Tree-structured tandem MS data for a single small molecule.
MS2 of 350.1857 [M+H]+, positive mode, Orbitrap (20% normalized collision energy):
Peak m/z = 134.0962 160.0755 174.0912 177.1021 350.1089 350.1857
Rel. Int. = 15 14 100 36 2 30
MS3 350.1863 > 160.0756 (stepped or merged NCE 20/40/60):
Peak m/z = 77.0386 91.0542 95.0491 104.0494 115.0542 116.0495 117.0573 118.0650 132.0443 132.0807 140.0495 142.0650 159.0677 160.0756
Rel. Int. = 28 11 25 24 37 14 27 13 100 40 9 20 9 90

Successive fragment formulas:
C21H24N3O2+ -(C11H14N2O)-> C10H10NO+
1. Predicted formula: C21H23N3O2
2. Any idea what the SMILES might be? O=C(NC1CC(=O)N(c2ccc(C)cc2)C1)N1CCCc2ccccc21
